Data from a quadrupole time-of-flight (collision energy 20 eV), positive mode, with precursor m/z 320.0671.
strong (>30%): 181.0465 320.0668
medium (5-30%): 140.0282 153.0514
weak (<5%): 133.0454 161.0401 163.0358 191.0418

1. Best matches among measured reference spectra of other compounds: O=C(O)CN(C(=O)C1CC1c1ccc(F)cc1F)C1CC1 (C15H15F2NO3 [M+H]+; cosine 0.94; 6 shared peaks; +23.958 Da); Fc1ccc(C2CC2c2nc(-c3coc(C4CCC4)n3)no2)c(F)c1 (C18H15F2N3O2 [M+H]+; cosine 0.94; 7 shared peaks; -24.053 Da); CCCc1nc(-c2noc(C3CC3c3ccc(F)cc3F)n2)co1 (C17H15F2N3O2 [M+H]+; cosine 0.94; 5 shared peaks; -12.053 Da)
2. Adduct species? [M+H]+
3. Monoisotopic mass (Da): 319.0591
4. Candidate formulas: C9H11ClFN7O3 (+0.7 ppm), C14H10FN3O5 (-2.0 ppm), C9H10F5N3O4 (+2.1 ppm), C15H11F2N3OS (+2.3 ppm); 71 CHNOPSFCl formulas within 10 ppm
5. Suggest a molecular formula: C15H11F2N3OS
6. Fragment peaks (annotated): 153.0514 C9H7F2+; 140.0282 C5H6N3S+
7. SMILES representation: Cc1nc(-c2noc(C3CC3c3ccc(F)cc3F)n2)cs1
